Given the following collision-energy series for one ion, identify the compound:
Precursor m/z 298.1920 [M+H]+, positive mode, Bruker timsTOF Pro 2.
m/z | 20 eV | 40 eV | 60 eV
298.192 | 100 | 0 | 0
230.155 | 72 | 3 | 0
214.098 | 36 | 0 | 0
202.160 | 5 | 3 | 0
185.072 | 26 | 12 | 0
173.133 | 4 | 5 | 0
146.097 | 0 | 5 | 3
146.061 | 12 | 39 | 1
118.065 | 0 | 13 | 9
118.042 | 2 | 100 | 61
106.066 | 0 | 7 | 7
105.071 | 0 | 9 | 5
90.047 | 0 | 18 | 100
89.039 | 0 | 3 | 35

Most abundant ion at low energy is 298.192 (C18H24N3O+); at high energy it is 90.047 (C7H6+).
FORMULA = C18H23N3O
SMILES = CC1(C)CN(C(=O)c2ccc(Cn3ccnc3)cc2)C1(C)C
